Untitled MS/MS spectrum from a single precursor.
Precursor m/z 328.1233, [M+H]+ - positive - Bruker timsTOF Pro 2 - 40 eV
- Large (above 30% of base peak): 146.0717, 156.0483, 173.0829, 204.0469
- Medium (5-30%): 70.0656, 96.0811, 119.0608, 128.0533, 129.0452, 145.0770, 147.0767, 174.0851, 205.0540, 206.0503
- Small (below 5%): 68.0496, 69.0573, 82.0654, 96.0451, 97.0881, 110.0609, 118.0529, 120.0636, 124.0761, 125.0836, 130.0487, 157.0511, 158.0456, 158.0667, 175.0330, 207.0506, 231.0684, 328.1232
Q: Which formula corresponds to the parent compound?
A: C16H17N5OS
Q: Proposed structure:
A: Cn1c2ccccc2n2c(SC3CCN(C4CC4)C3=O)nnc12
